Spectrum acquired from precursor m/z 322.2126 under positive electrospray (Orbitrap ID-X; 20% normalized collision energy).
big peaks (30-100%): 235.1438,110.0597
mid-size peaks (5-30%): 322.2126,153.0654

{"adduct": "[M+H]+", "candidate_formulas": "C17H27N3O3 (+0.3 ppm), C12H28ClN7O (+2.9 ppm), C14H28FN3O4 (-3.3 ppm); 7 CHNOPSFCl formulas within 5 ppm", "formula": "C17H27N3O3", "fragments": "235.1438 C13H19N2O2+, 153.0654 C7H9N2O2+, 110.0597 C6H8NO+", "neutral_losses": "C4H9NO (morpholine) to 235.1438", "groups": "tertiary amine, urea, morpholine, furan", "smiles": "O=C(NCC(c1ccco1)N1CCOCC1)NC1CCCCC1"}
